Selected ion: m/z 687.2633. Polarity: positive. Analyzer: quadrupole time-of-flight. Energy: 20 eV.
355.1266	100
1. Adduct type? [2M+Na]+
2. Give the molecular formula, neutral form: C17H20N2O5
3. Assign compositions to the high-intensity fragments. 355.1266 C17H20N2NaO5+
